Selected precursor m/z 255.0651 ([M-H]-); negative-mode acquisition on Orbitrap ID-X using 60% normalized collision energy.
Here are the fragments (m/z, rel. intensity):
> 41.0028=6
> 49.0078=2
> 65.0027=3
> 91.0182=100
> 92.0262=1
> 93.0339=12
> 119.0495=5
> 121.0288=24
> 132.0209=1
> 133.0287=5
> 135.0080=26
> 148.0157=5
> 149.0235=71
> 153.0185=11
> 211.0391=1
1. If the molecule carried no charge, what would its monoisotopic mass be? 256.0736
2. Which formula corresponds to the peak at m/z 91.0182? C6H3O-
3. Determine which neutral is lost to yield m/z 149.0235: C7H6O
4. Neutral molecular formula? C15H12O4
5. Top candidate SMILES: O=C1c2ccc(O)cc2OCC1c1ccc(O)cc1
6. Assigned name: s-dihydrodaidzein
